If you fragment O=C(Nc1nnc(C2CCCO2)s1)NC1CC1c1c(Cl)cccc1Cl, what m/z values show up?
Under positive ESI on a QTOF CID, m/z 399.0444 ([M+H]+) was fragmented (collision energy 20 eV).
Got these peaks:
(172.0545 100)
(198.0338 9)
(202.0190 18)
(399.0445 28)
Collision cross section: 188.9
